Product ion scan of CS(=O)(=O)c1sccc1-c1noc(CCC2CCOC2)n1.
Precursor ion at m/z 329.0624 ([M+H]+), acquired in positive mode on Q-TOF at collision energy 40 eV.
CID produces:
strong (>30%): 83.050 [C5H7O+] 191.028 [C9H7N2OS+] 205.044 [C10H9N2OS+]
medium (5-30%): 79.056 [C6H7+] 81.071 [C6H9+] 96.998 124.010 [C5H4N2S+] 124.994 137.016 [C6H5N2S+] 140.004 150.025 [C7H6N2S+] 152.005 [C6H4N2OS+] 178.018 178.056 [C9H10N2S+] 179.028 [C8H7N2OS+] 189.047 [C10H9N2S+] 233.075 [C12H13N2OS+]
weak (<5%): 188.017 [C10H6NOS+] 189.023 231.060 [C12H11N2OS+]
Ion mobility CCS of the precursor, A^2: 165.9
